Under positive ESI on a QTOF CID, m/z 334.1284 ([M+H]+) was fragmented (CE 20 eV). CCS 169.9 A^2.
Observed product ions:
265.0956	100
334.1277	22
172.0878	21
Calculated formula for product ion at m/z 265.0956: C14H12F3N2+. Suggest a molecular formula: C16H14F3N5. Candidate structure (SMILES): FC(F)(F)c1ccnc(NCc2cccc(Cn3cncn3)c2)c1.
